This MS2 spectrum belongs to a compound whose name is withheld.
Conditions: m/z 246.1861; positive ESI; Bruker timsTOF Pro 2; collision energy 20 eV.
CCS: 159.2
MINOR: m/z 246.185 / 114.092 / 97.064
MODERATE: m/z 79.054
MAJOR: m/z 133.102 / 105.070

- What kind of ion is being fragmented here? [M+H]+
- what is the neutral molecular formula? C16H23NO
- Name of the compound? [(1R,4S)-4-{[1-(4-methylphenyl)propyl]amino}cyclopent-2-en-1-yl]methanol
- Proposed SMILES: CCC(NC1C=CC(CO)C1)c1ccc(C)cc1
